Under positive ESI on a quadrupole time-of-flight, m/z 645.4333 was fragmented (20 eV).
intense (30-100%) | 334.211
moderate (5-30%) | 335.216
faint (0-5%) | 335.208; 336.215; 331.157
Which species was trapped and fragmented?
[2M+Na]+
So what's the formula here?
C16H29N3O3
